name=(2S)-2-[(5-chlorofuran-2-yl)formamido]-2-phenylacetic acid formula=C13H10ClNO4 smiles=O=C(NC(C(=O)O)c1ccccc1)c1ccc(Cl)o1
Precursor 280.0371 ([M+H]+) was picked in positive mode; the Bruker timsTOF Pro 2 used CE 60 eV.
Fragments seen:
- Tall (over 30%): 128.9740 [C5H2ClO2+], 72.9851 [C3H2Cl+], 79.0550 [C6H7+], 77.0404 [C6H5+]
- Medium (5 to 30%): 100.9801 [C4H2ClO+]
- Short (up to 5%): 107.0485 [C7H7O+], 127.0559
